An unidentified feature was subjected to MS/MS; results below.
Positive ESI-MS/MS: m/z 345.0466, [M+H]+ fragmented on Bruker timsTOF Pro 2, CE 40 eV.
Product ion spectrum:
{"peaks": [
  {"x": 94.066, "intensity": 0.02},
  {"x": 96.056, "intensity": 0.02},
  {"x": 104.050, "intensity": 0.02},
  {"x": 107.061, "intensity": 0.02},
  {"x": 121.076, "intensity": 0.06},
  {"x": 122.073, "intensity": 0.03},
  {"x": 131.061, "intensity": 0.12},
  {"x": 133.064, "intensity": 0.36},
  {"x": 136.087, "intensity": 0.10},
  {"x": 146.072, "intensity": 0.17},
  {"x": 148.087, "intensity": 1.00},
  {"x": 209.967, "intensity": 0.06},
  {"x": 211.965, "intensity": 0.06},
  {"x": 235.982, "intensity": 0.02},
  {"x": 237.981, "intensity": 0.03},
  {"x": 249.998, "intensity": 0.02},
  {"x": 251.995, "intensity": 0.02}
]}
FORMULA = C14H13BrN6
SMILES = c1(N2CCCC2c2ccc(N)nn2)ncc(Br)cc1C#N
